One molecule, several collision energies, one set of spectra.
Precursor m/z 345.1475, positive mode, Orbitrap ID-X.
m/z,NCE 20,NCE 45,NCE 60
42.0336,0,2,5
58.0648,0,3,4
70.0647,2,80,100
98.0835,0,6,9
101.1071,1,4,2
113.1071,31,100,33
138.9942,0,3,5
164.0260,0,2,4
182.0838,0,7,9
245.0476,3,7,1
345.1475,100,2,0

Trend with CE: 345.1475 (C18H22ClN4O+) dominant early, 70.0647 (C4H8N+) dominant late.
{"adduct": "[M+H]+", "fragments": "113.1071 C6H13N2+; 70.0647 C4H8N+", "formula": "C18H21ClN4O", "smiles": "c1ccc(-c2cc(CC(C#N)CN3CCN(C)CC3)no2)c(Cl)c1"}
